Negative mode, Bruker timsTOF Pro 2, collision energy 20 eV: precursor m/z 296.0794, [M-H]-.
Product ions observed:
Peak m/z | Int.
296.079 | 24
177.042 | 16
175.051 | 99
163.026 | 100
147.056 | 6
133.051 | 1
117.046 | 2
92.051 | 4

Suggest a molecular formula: C14H11N5O3. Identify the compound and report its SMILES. C(C(=O)Nc1ccccc1)n1c(-c2cnccn2)noc1=O. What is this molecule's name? 2-[5-oxo-3-(pyrazin-2-yl)-4,5-dihydro-1,2,4-oxadiazol-4-yl]-N-phenylacetamide.
